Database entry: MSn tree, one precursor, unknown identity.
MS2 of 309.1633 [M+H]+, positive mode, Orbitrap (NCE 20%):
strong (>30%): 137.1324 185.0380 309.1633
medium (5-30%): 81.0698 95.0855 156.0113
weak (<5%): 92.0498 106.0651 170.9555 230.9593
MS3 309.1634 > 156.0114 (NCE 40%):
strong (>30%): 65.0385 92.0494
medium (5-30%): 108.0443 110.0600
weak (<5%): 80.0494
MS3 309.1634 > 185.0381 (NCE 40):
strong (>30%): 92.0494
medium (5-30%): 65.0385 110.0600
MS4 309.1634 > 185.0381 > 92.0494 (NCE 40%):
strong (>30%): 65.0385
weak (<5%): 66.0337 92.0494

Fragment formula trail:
C16H25N2O2S+ -(C10H19N)-> C6H6NO2S+
C16H25N2O2S+ -(C9H16)-> C7H9N2O2S+ -(CH3NO2S)-> C6H6N+
1. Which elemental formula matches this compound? C16H24N2O2S
2. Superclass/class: Benzenesulfonamides
3. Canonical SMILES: CC1(C)CC2CC(C)(CN2S(=O)(=O)c2cccc(N)c2)C1
4. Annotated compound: 3-[(1,3,3-trimethyl-6-azabicyclo[3.2.1]oct-6-yl)sulfonyl]phenylamine
